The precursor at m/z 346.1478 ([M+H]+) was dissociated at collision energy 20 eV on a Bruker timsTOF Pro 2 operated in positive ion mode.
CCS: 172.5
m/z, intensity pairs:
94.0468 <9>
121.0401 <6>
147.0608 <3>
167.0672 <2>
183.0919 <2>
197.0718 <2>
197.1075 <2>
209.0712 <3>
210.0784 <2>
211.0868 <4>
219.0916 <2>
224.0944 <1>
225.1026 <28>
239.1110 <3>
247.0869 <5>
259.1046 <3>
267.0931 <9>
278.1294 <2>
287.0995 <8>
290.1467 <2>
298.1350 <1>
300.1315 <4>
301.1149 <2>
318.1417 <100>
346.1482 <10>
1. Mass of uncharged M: 345.1401
2. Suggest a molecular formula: C17H17F2N5O
3. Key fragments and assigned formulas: 147.0608 C10H8F+; 94.0468 C3H6F2N+
4. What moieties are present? amide, benzene ring, pyridine
5. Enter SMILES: CN(C(=O)c1ccn2nnnc2c1)C(CCc1ccccc1)C(F)F
